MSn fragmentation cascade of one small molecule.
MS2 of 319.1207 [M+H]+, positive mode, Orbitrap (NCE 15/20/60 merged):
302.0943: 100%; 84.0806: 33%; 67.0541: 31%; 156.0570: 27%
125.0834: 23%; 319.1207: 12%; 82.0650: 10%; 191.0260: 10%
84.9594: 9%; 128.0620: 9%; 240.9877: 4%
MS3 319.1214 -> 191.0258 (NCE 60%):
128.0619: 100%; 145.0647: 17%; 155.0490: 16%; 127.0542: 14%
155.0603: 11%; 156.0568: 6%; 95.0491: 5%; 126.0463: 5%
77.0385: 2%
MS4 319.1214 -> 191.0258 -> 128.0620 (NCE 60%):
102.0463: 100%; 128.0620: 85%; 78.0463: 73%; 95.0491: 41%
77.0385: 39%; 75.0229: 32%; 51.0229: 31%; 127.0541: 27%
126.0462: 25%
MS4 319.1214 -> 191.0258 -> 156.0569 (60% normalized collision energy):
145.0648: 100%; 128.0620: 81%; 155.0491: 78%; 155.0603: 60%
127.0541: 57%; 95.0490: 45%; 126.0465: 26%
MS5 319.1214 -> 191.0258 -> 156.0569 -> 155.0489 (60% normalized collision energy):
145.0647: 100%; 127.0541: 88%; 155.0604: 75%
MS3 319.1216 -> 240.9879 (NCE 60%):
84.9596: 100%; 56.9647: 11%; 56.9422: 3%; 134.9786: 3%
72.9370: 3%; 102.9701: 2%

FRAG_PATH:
C17H20ClN2O2+ -(C6H12N2O)-> C11H8ClO+ -(CClO)-> C10H8+
C17H20ClN2O2+ -(C6H12N2O)-> C11H8ClO+ -(Cl)-> C11H8O+ -(H)-> C11H7O+
Formula	C17H19ClN2O2
Name	N-(2-amino-2-cyclopropylethyl)-2-[(4-chloronaphthalen-1-yl)oxy]acetamide
Smiles	c1cc(OCC(=O)NCC(N)C2CC2)c2ccccc2c1Cl
